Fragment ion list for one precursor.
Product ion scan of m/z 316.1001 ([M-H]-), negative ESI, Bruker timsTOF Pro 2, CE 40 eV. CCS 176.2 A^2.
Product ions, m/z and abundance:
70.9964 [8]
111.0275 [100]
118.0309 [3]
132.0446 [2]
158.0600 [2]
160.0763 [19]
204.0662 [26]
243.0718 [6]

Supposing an [M-H]- ion, M works out to 316.1001 + 1.0073 = 317.1074 Da.
Of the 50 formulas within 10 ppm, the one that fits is C17H19NO3S (-3.7 ppm, RDBE 9).
So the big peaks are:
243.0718 C14H13NOS-, loss of C3H5O2
204.0662 C11H10NO3-, loss of C6H8S
160.0763 C10H10NO-, loss of C7H8O2S
111.0275 C6H7S-, loss of C11H11NO3
Explained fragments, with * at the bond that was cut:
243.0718 *Cc1ccc(NC(=O)c2sc(C)cc2C)cc1
204.0662 *C(=O)Nc1ccc(CC(C)C(=O)O)cc1
111.0275 *c1sc(C)cc1C
It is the C17H19NO3S compound drawn as c1cc(CC(C)C(=O)O)ccc1NC(=O)c1sc(C)cc1C.
